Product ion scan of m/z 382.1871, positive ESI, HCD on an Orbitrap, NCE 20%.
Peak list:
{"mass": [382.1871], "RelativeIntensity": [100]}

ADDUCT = [M+H]+
FORMULA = C20H23N5O3
RDBE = 12
